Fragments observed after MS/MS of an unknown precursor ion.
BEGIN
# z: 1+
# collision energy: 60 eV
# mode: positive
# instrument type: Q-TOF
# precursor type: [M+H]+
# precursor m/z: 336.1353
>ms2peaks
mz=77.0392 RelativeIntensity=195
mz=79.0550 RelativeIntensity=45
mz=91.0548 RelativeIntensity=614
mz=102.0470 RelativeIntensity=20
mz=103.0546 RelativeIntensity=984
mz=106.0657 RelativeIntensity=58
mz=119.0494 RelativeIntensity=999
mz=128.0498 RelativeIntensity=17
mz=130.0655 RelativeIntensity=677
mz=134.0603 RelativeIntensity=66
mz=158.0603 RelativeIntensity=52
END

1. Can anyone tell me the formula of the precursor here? C19H18N3O3+
2. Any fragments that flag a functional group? 77.0392 = phenyl
3. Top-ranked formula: C19H17N3O3
4. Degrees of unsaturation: 13
5. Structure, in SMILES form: Cc1ccc(-c2ocnc2C(=O)N(C)c2ccc(C(N)=O)cc2)cc1
